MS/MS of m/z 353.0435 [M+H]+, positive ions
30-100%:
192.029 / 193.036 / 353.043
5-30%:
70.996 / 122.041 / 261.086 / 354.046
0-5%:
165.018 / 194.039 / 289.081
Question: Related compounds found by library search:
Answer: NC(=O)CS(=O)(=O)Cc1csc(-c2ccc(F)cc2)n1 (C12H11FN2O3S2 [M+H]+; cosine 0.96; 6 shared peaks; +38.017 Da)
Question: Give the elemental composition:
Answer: C15H13FN2O3S2
Question: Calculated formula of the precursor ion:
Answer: C15H14FN2O3S2+
Question: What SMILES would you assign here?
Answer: Cc1cc(CS(=O)(=O)Cc2csc(-c3ccc(F)cc3)n2)on1
Question: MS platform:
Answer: Bruker timsTOF Pro 2
Question: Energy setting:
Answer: 20/40/60 eV combined
Question: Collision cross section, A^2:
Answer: 171.0
